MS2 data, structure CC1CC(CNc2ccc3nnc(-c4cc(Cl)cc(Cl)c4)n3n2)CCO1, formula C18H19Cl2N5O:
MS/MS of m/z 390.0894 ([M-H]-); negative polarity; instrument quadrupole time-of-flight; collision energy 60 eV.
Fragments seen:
262.991 <1.00> [C11H5Cl2N4-] 183.972 <0.26> 207.973 <0.16> 234.984 <0.15> 228.021 <0.14> 199.008 <0.14> 163.030 <0.13> 171.996 <0.10> 235.978 <0.10> 148.991 <0.05> 250.989 <0.05>
CCS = 190.8
